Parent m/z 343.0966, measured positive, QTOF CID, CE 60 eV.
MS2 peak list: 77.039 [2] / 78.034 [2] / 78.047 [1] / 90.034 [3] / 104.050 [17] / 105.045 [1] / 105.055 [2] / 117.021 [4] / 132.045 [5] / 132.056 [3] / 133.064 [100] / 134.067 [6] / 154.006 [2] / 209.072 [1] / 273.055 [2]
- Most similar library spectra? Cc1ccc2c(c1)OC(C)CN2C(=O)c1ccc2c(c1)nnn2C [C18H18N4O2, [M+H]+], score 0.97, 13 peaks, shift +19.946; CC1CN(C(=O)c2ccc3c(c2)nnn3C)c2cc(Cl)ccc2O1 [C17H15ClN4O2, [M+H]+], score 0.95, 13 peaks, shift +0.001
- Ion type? [M+H]+
- Formula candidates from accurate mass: C17H15ClN4O2 (+2.8 ppm), C13H23ClO6S (-3.1 ppm), C9H16ClF5N4O2 (+3.3 ppm), C11H16F2N2O8 (+5.4 ppm); 101 CHNOPSFCl formulas within 10 ppm
- What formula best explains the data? C17H15ClN4O2
- Fingerprint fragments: 77.039 = phenyl
- Translate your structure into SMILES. CC1CN(C(=O)c2ccc3c(c2)nnn3C)c2cccc(Cl)c2O1
- Proposed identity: 8-chloro-2-methyl-4-(1-methyl-1H-1,2,3-benzotriazole-5-carbonyl)-3,4-dihydro-2H-1,4-benzoxazine
